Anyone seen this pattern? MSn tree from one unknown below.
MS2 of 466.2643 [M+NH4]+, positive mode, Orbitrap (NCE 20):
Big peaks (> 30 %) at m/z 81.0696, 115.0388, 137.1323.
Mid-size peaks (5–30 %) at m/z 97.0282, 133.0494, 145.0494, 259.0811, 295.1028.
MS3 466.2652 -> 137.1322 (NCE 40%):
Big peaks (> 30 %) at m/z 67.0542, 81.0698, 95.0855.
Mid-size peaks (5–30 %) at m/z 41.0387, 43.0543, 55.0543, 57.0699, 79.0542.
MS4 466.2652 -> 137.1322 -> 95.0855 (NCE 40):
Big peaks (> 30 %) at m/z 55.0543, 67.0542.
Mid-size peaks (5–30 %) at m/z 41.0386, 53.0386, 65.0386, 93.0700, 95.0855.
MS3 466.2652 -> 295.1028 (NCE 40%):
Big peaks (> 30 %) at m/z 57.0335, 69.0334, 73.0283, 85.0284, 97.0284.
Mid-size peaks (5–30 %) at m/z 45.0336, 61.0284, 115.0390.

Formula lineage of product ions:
C21H40NO10+ -(C11H23NO10)-> C10H17+ -(C3H6)-> C7H11+
C21H40NO10+ -(C10H21NO)-> C11H19O9+
- What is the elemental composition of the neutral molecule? C21H36O10
- Structure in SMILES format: C=CC(C)(CCC=C(C)C)OC1OC(COC2OCC(O)C(O)C2O)C(O)C(O)C1O
- Library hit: (R)-Linalyl beta-vicianoside
